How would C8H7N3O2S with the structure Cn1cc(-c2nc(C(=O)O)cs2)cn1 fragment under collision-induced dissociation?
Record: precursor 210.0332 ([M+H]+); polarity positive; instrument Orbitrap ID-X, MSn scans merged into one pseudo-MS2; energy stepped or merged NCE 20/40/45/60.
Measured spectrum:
# over 30%
120.0555 / 210.0332 [C8H8N3O2S+]
# 5 to 30%
42.0338 / 56.9793 / 164.0276 [C7H6N3S+]
# up to 5%
52.0181 [C3H2N+] / 66.0338 [C4H4N+] / 84.9741 / 93.0447 / 132.0555 / 137.0167
